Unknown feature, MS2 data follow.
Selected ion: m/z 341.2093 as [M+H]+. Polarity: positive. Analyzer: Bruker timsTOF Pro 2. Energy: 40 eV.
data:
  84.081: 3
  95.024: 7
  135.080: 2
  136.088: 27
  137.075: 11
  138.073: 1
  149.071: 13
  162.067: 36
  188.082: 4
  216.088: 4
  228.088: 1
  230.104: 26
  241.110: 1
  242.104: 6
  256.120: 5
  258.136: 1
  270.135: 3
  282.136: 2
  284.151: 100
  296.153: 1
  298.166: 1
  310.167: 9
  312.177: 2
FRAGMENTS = 284.151 C15H18N5O+, 230.104 C11H12N5O+, 162.067 C8H8N3O+, 149.071 C8H9N2O+, 136.088 C7H10N3+
FORMULA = C18H24N6O
RDBE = 10
GROUPS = amide, tertiary amine, aniline nitrogen, pyridine, piperazine, pyrazole
SMILES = CN1CCN(c2ccc(NC(=O)c3cnn(CC4CC4)c3)cn2)CC1
